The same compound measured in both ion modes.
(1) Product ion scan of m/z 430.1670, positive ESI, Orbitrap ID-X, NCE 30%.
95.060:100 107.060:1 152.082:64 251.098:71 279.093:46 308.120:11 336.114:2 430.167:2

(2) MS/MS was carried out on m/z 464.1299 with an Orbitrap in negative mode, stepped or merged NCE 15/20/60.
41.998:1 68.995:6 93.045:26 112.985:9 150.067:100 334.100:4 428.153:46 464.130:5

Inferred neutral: 429.1597 from 430.1670 as [M+H]+, 429.1605 from 464.1299 as [M+Cl]-
1. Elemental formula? C24H20FN5O2
2. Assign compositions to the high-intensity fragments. from the [M+H]+ precursor, 308.120 C18H15FN3O+, 279.093 C17H12FN2O+, 251.098 C16H12FN2+, 152.082 C7H10N3O+, 95.060 C5H7N2+
3. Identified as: 2-[3-(4-fluorophenyl)-1-phenyl-1H-pyrazol-4-yl]-N-{[(pyridin-3-yl)carbamoyl]methyl}acetamide
4. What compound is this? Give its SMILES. O=C(Cc1cn(-c2ccccc2)nc1-c1ccc(F)cc1)NCC(=O)Nc1cccnc1
